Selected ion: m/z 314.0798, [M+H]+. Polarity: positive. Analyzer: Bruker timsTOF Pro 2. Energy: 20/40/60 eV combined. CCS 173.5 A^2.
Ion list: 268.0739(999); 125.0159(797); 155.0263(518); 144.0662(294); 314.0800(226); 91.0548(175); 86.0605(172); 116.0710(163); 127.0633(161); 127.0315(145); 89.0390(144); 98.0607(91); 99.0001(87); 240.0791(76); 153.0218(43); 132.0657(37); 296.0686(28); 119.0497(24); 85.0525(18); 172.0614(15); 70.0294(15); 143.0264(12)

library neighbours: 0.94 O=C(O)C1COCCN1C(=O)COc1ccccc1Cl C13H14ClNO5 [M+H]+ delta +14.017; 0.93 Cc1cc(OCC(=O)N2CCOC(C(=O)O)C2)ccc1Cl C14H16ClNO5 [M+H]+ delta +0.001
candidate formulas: C7H14Cl2FN9 (-2.6 ppm), C14H16ClNO5 (+2.6 ppm), C9H17Cl2F4N3 (-3.3 ppm), C16H15N3S2 (+5.7 ppm), C7H16ClF4N5S (-8.3 ppm); 58 CHNOPSFCl formulas within 10 ppm
formula: C14H16ClNO5
smiles: Cc1cc(OCC(=O)N2CCOCC2C(=O)O)ccc1Cl
